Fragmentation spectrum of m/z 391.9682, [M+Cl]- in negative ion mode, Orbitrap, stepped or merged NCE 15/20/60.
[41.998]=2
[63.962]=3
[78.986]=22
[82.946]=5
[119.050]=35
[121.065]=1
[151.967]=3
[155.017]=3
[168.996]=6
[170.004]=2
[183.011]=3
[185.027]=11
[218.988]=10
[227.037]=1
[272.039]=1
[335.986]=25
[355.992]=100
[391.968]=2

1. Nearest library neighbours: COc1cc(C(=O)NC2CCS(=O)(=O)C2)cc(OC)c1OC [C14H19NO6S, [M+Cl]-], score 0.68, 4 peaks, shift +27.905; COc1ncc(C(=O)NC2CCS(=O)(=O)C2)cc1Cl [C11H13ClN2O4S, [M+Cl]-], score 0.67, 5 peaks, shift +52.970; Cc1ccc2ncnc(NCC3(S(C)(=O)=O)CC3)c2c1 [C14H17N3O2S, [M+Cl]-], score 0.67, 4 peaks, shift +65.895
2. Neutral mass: 357.0005
3. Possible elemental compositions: C14H13ClNO4PS (-1.0 ppm), C8H13Cl2N7OS2 (-3.4 ppm), C9H16ClF3NO2PS2 (-3.6 ppm), C12H14Cl2FNO4S (-4.7 ppm); 67 CHNOPSFCl formulas within 5 ppm
4. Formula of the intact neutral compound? C12H14Cl2FNO4S
5. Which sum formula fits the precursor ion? C12H14Cl3FNO4S-
6. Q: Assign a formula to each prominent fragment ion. 355.992 C12H13Cl2FNO4S-, 335.986 C12H12Cl2NO4S-, 185.027 C8H9O3S-, 168.996 C7H5O3S-, 82.946 CHCl2-, 78.986 CH3O2S-
7. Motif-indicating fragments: 41.998 = cyanate
8. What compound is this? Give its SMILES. FCC(NC(=O)C(Cl)Cl)C(O)c1ccc(S(C)(=O)=O)cc1
9. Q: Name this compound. Florfenicol
